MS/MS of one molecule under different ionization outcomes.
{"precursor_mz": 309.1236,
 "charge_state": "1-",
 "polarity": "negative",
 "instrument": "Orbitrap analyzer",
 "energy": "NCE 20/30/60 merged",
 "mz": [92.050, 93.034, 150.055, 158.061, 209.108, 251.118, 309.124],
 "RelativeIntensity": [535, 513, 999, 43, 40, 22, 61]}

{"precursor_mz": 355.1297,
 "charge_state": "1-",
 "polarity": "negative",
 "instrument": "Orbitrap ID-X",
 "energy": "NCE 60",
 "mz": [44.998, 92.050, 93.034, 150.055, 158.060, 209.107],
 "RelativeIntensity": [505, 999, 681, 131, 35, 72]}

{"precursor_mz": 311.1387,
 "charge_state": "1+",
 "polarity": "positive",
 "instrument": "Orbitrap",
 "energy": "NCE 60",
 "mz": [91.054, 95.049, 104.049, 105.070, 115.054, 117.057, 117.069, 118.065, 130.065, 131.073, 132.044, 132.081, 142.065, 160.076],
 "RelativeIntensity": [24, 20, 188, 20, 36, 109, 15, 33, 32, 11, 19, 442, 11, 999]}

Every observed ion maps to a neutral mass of 310.1309 from 309.1236 as [M-H]-, 310.1315 from 355.1297 as [M+HCOO]-, 310.1314 from 311.1387 as [M+H]+.
Predicted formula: C18H18N2O3
What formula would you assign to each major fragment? from the [M-H]- precursor, 158.061 C10H8NO-; 150.055 C8H8NO2-; 93.034 C6H5O-; 92.050 C6H6N-
Structure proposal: O=C(COc1ccccc1)NC1CC(=O)N(c2ccccc2)C1
